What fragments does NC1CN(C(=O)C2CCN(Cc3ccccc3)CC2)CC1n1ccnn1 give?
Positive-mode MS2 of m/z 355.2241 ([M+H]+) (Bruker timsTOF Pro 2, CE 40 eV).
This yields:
91.055:100[C7H7+] 126.103:5 172.113:2[C12H14N+] 174.128:11[C12H16N+] 202.123:57[C13H16NO+] 271.181:16[C17H23N2O+]
CCS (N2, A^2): 181.7
